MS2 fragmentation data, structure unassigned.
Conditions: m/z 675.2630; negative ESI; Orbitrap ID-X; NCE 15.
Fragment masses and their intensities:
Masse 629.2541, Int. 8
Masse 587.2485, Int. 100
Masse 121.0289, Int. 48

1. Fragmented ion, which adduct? [M+HCOO]-
2. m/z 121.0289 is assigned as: C7H5O2-
3. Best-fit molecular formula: C33H42O12
4. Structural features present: ester, alcohol, benzene ring
5. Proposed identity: 9-Dihydro-13-acetylbaccatin III
6. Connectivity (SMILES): C(=O)(OC1C2C3(OC(C)=O)COC3CC(O)C2(C)C(O)C(OC(C)=O)C2=C(C)C(OC(C)=O)CC1(O)C2(C)C)c1ccccc1
